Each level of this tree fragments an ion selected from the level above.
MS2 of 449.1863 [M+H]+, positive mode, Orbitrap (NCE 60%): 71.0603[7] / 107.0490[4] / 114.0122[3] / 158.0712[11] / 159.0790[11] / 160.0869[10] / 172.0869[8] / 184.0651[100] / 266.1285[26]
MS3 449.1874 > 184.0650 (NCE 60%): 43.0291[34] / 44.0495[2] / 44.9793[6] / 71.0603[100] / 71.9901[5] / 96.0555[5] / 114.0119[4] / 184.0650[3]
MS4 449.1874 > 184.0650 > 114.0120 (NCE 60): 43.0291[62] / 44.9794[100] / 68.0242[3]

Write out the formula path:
C22H25N8OS+ -(C16H15N3O)-> C6H10N5S+
Question: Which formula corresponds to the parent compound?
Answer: C22H24N8OS
Question: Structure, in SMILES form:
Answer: CN(C)c1nc(N)nc(CSc2nnc(CCc3ccccc3O)n2-c2ccccc2)n1
